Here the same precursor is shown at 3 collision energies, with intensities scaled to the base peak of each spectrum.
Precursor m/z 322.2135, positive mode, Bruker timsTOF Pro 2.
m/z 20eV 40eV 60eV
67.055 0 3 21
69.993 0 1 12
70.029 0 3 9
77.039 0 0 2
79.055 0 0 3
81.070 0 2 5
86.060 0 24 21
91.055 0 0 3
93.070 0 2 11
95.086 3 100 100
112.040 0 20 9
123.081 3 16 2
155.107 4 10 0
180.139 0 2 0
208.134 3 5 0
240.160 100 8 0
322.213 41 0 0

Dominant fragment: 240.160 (C13H22NO3+) at low energy, 95.086 (C7H11+) at high energy.
How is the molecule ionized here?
[M+H]+
Q: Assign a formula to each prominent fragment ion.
240.160 C13H22NO3+, 123.081 C8H11O+, 112.040 C5H6NO2+, 95.086 C7H11+, 93.070 C7H9+, 86.060 C4H8NO+, 67.055 C5H7+
State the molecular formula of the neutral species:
C17H27N3O3
What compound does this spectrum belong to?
methyl 2-[4-(2-methyl-1H-imidazol-1-yl)butanamido]cycloheptane-1-carboxylate
Top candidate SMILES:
COC(=O)C1CCCCCC1NC(=O)CCCn1ccnc1C
